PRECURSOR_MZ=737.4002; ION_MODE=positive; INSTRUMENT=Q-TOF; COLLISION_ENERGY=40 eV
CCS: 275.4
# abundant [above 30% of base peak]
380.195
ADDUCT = [2M+Na]+
FORMULA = C20H27N3O3
PRECURSOR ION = C40H54N6NaO6+
RDBE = 9
